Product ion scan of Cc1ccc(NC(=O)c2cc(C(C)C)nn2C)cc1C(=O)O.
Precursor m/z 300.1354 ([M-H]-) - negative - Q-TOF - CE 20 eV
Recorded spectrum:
above 30% of base peak at m/z 300.1368 [C16H18N3O3-] 256.1460 [C15H18N3O-].
5-30% at m/z 176.0353 [C9H6NO3-] 166.0979 [C8H12N3O-] 123.0934 [C7H11N2-].
below 5% at m/z 132.0462 [C8H6NO-].
Ion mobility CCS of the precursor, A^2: 185.4
